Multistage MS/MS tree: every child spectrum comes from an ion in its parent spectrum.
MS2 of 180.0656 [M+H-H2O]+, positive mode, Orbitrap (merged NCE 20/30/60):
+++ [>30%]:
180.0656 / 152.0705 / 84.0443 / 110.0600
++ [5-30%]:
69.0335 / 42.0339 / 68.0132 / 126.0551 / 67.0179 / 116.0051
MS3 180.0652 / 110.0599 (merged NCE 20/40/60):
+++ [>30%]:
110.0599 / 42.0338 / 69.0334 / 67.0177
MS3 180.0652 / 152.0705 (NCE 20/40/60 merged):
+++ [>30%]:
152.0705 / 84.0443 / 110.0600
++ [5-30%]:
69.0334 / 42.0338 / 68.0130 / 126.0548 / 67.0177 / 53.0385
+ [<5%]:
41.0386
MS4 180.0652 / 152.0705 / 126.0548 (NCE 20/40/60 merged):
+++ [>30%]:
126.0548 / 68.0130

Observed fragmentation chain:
C9H10NO3+, minus C3H2O2 gives C6H8NO+
C9H10NO3+, minus CO gives C8H10NO2+, minus C2H2 gives C6H8NO2+
FORMULA: C9H11NO4
CLASS: Organic acids and derivatives > Carboxylic acids and derivatives
SMILES: Cc1cc(O)cc(=O)n1C(C)C(=O)O
